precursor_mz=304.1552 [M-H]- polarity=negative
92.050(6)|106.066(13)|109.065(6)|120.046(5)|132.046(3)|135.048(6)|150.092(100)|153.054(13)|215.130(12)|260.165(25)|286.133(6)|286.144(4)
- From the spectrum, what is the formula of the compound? C17H23NO4
- Fragment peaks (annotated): 260.165 C16H22NO2-; 150.092 C9H12NO-; 106.066 C7H8N-
- Substructures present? carboxylic acid, amide, benzene ring
- Canonical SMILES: CCOCc1cccc(NC(=O)C2CCC(C(=O)O)CC2)c1
- Instrument: Bruker timsTOF Pro 2
- Collision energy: 40 eV
- CCS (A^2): 202.0
